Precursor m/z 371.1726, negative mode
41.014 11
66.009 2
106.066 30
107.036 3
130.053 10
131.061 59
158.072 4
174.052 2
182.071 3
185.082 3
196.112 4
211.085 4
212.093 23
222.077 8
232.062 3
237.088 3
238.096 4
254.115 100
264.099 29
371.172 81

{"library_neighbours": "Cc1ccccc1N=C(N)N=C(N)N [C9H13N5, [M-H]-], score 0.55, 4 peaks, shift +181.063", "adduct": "[M-H]-", "neutral_mass": "372.1811", "formula": "C20H20N8", "precursor_ion": "C20H19N8-", "name": "GNF-Pf-285", "smiles": "Cc1ccc(Nc2nc3c(N)nnc(N)c3nc2Nc2ccc(C)cc2)cc1", "instrument": "Orbitrap ID-X, MSn scans merged into one pseudo-MS2", "collision_energy": "merged NCE 20/40/60"}
